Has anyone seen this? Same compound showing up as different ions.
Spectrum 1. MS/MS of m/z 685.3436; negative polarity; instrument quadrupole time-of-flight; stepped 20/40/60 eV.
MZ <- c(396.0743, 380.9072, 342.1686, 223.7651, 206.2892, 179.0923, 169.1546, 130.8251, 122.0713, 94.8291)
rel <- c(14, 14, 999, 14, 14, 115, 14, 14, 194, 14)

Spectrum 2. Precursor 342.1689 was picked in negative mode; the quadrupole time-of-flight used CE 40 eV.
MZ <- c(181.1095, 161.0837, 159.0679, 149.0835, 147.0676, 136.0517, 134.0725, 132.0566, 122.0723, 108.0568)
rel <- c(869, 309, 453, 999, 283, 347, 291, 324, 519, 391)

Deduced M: 343.1754 from 685.3436 as [2M-H]-; 343.1762 from 342.1689 as [M-H]-.
1. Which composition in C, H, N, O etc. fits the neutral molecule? C16H21N7O2
2. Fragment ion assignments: from the [2M-H]- precursor, 342.1686 C16H20N7O2-, 179.0923 C8H11N4O-, 122.0713 C6H8N3-
3. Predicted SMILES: COC1CC(c2nc(C)n[nH]2)N(Cc2cc(-c3cnn(C)c3)no2)C1
